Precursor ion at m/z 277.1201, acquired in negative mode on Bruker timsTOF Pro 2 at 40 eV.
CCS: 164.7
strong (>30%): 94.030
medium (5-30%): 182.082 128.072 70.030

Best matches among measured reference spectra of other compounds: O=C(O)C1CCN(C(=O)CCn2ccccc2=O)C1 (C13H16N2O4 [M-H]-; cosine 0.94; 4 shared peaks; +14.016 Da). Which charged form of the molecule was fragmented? [M-H]-. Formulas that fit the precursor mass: C14H18N2O4 (+2.6 ppm), C12H20F2N2OS (+3.4 ppm), C12H15FN6O (-6.3 ppm), C14H19ClN4 (-8.8 ppm), C13H21F2O2P (+9.5 ppm); 20 CHNOPSFCl formulas within 10 ppm. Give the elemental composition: C14H18N2O4. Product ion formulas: 182.082 C9H12NO3-, 128.072 C6H10NO2-, 94.030 C5H4NO-, 70.030 C3H4NO-. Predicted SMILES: O=C(CCn1ccccc1=O)NC1CCCC1C(=O)O. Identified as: rac-(1R,2S)-2-[3-(2-oxo-1,2-dihydropyridin-1-yl)propanamido]cyclopentane-1-carboxylic acid.
